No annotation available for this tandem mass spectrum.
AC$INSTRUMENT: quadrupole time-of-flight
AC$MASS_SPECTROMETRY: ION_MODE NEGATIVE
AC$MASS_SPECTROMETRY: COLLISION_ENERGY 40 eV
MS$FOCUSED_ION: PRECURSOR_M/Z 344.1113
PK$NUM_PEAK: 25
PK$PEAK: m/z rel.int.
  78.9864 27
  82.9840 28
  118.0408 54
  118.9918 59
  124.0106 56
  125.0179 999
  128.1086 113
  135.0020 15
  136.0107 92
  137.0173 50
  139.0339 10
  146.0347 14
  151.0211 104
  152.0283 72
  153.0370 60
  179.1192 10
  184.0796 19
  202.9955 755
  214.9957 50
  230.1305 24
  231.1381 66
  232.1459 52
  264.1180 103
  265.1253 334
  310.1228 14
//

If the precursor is [M-H]-, then M = 344.1113 + 1.0073 = 345.1186 Da.
The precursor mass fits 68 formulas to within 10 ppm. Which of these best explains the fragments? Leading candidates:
C14H23N3O3S2 +1.4 ppm, 100%
C10H19F3N5O3P +2.4 ppm, 94%
C12H25FNO5PS +3.1 ppm, 96%
C10H22F2N5O2PS -4.1 ppm, 96%
C13H18F2N5O2P +5.7 ppm, 97%
C14H23N3O3S2 accounts for m/z 82.9840 as C3HNS-, something the runner-up C13H18F2N5O2P cannot do.
The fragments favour C14H23N3O3S2 (+1.4 ppm; RDBE 5).
Annotated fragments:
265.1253 C13H19N3OS-, loss of CH3O2S
264.1180 C13H18N3OS-, loss of CH4O2S
202.9955 C6H7N2O2S2-, loss of C8H15NO
152.0283 C6H6N3S-, loss of C8H16O3S
136.0107 C6H4N2S-, loss of C8H18NO3S
128.1086 C7H14NO-, loss of C7H8N2O2S2
125.0179 C5H5N2S-, loss of C9H17NO3S
Fragment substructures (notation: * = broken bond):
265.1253 *Nc1nc2c(s1)CN(C(=O)C(C)C(C)(C)C)CC2
264.1180 *Nc1nc2c(s1)CN(C(=O)C(C)C(C)(C)C)CC2
152.0283 *Nc1nc2c(s1)CN(*)CC2
136.0107 *c1nc2c(s1)CN(*)CC2
Answer: C14H23N3O3S2, CC(C(=O)N1CCc2nc(NS(C)(=O)=O)sc2C1)C(C)(C)C
